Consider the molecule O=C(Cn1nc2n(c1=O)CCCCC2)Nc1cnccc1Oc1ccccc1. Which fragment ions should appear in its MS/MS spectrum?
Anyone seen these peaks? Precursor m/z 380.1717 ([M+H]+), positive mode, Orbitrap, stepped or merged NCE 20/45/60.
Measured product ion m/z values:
55.0541 | 2 C4H7+
69.0696 | 5 C5H9+
79.0540 | 2 C6H7+
96.0805 | 44
113.1072 | 3
166.0975 | 100 C8H12N3O+
187.0867 | 7 C11H11N2O+
199.0867 | 2 C12H11N2O+
213.0660 | 2 C12H9N2O2+
380.1720 | 39 C20H22N5O3+
